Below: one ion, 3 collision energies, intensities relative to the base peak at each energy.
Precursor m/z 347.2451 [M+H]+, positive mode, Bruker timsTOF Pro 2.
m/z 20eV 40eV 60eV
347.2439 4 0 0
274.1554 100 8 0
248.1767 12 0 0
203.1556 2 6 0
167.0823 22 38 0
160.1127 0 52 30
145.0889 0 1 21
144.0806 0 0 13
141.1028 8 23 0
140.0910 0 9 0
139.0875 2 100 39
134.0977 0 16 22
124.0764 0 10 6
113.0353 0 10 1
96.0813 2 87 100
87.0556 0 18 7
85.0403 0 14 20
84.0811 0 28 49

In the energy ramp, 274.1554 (C15H20N3O2+) starts as the base peak and 96.0813 (C6H10N+) ends as it.
Question: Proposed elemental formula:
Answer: C19H30N4O2
Question: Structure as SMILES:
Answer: c1(NC2CCN(CC(=O)NC(=O)NC(C)(C)C)CC2)ccc(C)cc1
